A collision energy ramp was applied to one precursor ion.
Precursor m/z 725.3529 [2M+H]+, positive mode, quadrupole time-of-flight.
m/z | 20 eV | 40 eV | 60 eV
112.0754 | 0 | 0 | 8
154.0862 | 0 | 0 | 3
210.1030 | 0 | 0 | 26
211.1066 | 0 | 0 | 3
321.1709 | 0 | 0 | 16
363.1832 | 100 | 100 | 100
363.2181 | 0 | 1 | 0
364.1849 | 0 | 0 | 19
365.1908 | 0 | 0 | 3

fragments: 363.1832 C21H23N4O2+; 321.1709 C19H21N4O+; 210.1030 C13H12N3+
formula: C21H22N4O2
smiles: CC(=O)N1CCCC(C(=O)Nc2cccc(-c3nc4ccccc4[nH]3)c2)C1
